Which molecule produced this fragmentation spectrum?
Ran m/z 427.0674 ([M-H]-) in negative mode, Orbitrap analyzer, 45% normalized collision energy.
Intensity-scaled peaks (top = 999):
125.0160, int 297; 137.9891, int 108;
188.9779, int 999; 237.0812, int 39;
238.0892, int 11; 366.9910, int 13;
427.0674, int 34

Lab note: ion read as [M-H]-, so M = 427.0674 + 1.0073 = 428.0747 Da.
Candidates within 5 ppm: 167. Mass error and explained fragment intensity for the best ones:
C12H18F2N6O5S2 -0.3 ppm, 99%
C18H16F3N2O5P -0.5 ppm, 99%
C17H21ClN4O3S2 +0.7 ppm, 99%
C10H12F4N10O3S -0.9 ppm, 99%
C19H16ClF3N2O4 -0.9 ppm, 99%
Fragments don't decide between C17H21ClN4O3S2 and C12H18F2N6O5S2 here. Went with C17H21ClN4O3S2 (+0.7 ppm, RDBE 9).
Product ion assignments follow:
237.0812 C10H13N4OS-, loss of C7H7ClO2S
188.9779 C7H6ClO2S-, loss of C10H14N4OS
125.0160 C7H6Cl-, loss of C10H14N4O3S2
Fragmentation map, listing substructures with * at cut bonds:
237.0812 *Nc1nc(CC(=O)N2CCN(C)CC2)cs1
188.9779 *S(=O)(=O)c1cccc(Cl)c1C
125.0160 *c1cccc(Cl)c1C
The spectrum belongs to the C17H21ClN4O3S2 compound Cc1c(Cl)cccc1S(=O)(=O)Nc1nc(CC(=O)N2CCN(C)CC2)cs1.
What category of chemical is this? Benzenesulfonamides
